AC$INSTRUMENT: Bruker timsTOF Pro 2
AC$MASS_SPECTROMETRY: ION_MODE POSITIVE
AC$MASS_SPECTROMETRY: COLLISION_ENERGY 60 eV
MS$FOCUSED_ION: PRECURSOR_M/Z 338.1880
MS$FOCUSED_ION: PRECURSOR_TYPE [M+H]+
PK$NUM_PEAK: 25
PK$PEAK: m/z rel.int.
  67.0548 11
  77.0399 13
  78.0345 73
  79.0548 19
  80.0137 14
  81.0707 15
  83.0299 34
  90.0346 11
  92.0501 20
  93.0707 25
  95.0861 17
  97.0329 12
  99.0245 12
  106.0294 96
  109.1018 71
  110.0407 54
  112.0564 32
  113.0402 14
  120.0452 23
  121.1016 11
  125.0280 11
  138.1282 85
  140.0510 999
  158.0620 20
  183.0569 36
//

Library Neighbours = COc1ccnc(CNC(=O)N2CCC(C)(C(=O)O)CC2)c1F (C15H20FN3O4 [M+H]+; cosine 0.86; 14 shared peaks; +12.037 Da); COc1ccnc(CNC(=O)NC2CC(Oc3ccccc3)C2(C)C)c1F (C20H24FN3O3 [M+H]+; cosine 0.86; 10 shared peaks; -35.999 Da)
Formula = C17H24FN3O3
Smiles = COc1ccnc(CNC(=O)N2CCC3(O)CCCCC3C2)c1F
Name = N-[(3-fluoro-4-methoxypyridin-2-yl)methyl]-4a-hydroxy-decahydroisoquinoline-2-carboxamide
